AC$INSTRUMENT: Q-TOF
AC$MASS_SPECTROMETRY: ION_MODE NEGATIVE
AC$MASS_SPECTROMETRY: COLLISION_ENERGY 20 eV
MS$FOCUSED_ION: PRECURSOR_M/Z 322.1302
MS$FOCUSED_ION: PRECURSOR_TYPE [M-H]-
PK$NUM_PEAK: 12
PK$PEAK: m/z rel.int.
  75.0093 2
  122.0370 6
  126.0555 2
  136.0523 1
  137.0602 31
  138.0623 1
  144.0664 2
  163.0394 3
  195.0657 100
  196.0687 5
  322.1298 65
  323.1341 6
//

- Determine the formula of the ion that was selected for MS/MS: C16H20NO6-
- Peak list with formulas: 163.0394 C9H7O3-, 137.0602 C8H9O2-, 122.0370 C7H6O2-
- Write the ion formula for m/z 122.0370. C7H6O2-
- Neutral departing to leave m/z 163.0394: C7H13NO3
- Composition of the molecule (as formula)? C16H21NO6
- functional_groups: carboxylic acid, amide, methoxy, benzene ring, morpholine
- Structure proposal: COc1cc(C)ccc1OCC(=O)N1CCOC(CC(=O)O)C1
